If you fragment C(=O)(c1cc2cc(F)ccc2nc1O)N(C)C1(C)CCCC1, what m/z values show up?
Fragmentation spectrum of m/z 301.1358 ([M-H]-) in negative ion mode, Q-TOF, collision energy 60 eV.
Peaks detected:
(113.027, 0.09) C8H3N-|(114.034, 0.09) C8H4N-|(133.034, 0.53) C8H4FN-|(134.041, 0.46) C8H5FN-
(142.032, 0.03)|(149.030, 0.03)|(161.028, 0.09) C9H4FNO-|(162.036, 1.00) C9H5FNO-
Ion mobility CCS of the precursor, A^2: 173.1
